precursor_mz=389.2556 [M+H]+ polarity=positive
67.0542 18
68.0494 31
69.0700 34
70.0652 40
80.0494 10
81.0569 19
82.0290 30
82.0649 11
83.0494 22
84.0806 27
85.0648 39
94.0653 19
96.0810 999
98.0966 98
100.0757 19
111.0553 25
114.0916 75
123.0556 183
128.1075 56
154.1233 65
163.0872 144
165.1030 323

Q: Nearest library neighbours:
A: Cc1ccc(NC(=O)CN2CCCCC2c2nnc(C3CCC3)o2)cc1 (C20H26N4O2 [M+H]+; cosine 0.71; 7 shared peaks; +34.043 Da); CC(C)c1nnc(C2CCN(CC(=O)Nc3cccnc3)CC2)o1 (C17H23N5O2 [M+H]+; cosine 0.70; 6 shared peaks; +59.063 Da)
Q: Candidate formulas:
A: C12H34FN8O3P (+2.0 ppm), C21H32N4O3 (+2.3 ppm), C11H33FN10O2S (-2.4 ppm), C17H36F3N2O2P (+4.3 ppm), C21H35ClF2N2 (+6.8 ppm); 33 CHNOPSFCl formulas within 10 ppm
Q: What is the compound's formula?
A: C21H32N4O3
Q: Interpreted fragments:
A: 165.1030 C9H13N2O+; 163.0872 C9H11N2O+; 154.1233 C9H16NO+; 128.1075 C7H14NO+; 123.0556 C6H7N2O+; 114.0916 C6H12NO+; 98.0966 C6H12N+; 96.0810 C6H10N+
Q: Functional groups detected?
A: amide; tertiary amine; pyridine; pyrrolidine
Q: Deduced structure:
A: CC(C(=O)NCC1CCCO1)N1CCC(Oc2cccnc2N2CCCC2)C1
Q: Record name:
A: N-[(oxolan-2-yl)methyl]-2-(3-{[2-(pyrrolidin-1-yl)pyridin-3-yl]oxy}pyrrolidin-1-yl)propanamide
Q: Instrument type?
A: Bruker timsTOF Pro 2
Q: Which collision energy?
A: 60 eV
Q: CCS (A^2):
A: 192.1
